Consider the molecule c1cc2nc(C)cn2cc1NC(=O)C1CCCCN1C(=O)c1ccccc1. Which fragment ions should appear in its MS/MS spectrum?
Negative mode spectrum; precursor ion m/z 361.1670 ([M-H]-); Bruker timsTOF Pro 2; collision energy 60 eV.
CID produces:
77.0391 3 C6H5-
93.0343 2 C6H5O-
108.0474 4 C6H6NO-
110.0607 4 C6H8NO-
121.0278 2 C7H5O2-
144.0558 3 C8H6N3-
145.0403 2 C8H5N2O-
145.0636 6
146.0720 100 C8H8N3-
172.0509 21 C9H6N3O-
184.0754 8 C12H10NO-
212.0830 3 C12H10N3O-
240.1165 2 C14H14N3O-
